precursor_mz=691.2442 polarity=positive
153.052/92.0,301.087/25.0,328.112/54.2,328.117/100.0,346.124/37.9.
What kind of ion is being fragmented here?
[2M+H]+
Which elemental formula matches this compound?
C19H17F2NO3
Rings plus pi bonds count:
11
Instrument:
Bruker timsTOF Pro 2
Which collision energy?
60 eV
Collision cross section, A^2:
235.3
